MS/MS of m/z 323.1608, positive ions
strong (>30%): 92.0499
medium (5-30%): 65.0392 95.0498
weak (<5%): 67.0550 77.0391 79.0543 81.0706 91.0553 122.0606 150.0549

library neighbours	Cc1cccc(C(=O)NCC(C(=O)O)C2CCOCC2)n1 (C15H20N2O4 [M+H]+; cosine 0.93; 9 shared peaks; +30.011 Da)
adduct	[M+H]+
neutral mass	322.1529
formula	C16H22N2O5
smiles	N(CC(C(=O)O)C1CCOCC1)C(=O)c1ncc(C)cc1OC
instrument	Bruker timsTOF Pro 2
collision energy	60 eV
ccs	177.0
